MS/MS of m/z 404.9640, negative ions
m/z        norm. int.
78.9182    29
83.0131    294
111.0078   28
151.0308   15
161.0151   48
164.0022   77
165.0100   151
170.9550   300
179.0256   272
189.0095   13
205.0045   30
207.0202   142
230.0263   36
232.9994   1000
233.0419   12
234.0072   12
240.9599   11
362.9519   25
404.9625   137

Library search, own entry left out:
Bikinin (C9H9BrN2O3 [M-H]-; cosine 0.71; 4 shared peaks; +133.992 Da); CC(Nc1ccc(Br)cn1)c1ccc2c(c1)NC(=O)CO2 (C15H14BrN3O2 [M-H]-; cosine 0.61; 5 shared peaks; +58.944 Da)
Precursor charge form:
[M-H]-
Q: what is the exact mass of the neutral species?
405.9720
What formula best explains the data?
C17H12BrClN2O3
Assigned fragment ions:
232.9994 C12H6ClO3-; 170.9550 C5H4BrN2-; 164.0022 C9H5ClO-; 161.0151 C10H6Cl-; 83.0131 C4H3O2-
Top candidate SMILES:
CC(=O)C1=C(O)C(=O)N(c2ccc(Br)cn2)C1c1ccc(Cl)cc1
MS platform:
Orbitrap ID-X
Collision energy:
NCE 30%
